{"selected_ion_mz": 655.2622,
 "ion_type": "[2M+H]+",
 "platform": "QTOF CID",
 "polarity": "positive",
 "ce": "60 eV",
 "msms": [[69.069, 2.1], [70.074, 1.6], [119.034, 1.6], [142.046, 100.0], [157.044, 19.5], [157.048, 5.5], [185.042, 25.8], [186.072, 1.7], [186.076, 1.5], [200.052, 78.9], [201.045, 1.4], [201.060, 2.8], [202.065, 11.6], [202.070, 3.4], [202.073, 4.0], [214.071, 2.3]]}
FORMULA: C16H19F2NO4
RDBE: 7
SMILES: COC(=O)C(NC(=O)COC1CCCC1)c1cc(F)ccc1F
